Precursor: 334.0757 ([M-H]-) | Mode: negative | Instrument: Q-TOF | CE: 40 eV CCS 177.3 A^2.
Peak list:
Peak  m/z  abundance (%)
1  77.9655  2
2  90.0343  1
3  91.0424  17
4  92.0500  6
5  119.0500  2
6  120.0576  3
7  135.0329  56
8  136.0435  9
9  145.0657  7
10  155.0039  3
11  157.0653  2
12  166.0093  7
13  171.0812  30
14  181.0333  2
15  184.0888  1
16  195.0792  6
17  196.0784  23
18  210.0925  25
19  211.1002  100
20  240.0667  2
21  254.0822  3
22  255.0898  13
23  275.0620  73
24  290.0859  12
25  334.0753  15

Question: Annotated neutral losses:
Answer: CO2 (carbon dioxide) to 290.0859
Question: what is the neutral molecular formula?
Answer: C16H17NO5S
Question: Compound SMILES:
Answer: COc1cc(C)c(S(=O)(=O)Nc2ccc(C(=O)O)cc2)c(C)c1
